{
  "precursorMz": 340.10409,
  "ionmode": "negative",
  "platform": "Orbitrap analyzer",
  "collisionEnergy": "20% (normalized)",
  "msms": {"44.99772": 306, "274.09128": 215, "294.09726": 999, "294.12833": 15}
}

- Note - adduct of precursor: [M+HCOO]-
- Determine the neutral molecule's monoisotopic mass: 295.1054
- Formulas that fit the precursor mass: C12H19F2NO3S (+1.7 ppm), C15H21NOS2 (-1.9 ppm), C9H18ClN5O4 (+3.9 ppm); 15 CHNOPSFCl formulas within 5 ppm
- Formula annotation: C12H19F2NO3S
- Any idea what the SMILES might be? O=C(NCC1(S(C)(=O)=O)CC1)C1CCCC(F)(F)C1
